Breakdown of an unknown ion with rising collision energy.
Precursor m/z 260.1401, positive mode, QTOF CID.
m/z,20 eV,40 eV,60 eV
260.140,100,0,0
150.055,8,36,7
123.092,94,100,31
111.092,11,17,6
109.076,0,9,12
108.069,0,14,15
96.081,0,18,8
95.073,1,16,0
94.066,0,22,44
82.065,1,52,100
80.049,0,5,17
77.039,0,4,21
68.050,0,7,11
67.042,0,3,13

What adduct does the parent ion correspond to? [M+H]+. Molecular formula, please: C14H17N3O2. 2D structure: Cc1nn(C)c(C)c1CNc1ccc(C(=O)O)cc1.
